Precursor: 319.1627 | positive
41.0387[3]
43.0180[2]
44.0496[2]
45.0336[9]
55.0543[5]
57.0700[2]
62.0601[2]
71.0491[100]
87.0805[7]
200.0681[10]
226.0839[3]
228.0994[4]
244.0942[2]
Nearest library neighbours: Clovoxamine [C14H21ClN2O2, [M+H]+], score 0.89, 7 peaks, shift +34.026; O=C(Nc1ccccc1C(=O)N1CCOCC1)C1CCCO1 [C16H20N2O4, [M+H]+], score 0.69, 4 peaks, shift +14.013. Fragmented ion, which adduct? [M+H]+. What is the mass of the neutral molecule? 318.1555. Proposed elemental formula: C15H21F3N2O2. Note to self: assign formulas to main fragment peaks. 200.0681 C10H9F3N+, 87.0805 C5H11O+, 71.0491 C4H7O+, 55.0543 C4H7+, 45.0336 C2H5O+. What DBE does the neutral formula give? 5. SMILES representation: COCCCCC(=NOCCN)c1ccc(C(F)(F)F)cc1. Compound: fluvoxamine. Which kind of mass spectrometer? Orbitrap ID-X. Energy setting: NCE 30.
